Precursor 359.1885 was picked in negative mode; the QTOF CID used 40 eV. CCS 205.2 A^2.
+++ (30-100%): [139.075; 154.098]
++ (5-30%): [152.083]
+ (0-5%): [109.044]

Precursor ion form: [M-H]-. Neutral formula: C19H25FN4O2. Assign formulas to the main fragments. 154.098 C7H12N3O-; 152.083 C7H10N3O-. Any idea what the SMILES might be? COCCc1cc(NC(=O)N2CCCC2Cc2cccc(F)c2)n(C)n1.
